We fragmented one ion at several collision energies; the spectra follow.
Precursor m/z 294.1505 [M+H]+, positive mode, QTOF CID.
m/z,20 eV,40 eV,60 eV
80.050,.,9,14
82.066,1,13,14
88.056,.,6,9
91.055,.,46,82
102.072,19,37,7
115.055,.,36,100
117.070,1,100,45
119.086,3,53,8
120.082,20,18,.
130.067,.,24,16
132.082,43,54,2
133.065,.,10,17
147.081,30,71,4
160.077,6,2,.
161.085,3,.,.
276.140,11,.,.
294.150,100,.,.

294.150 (C16H21FNO3+) dominates at low energy and 115.055 (C9H7+) at high energy.
- Top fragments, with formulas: 276.140 C16H19FNO2+; 147.081 C10H11O+; 133.065 C9H9O+; 132.082 C6H11FNO+; 130.067 C6H9FNO+; 120.082 C5H11FNO+; 119.086 C9H11+; 117.070 C9H9+
- Proposed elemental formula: C16H20FNO3
- Candidate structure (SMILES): O=C(COc1ccc2c(c1)CCC2)N1CC(F)CC1CO
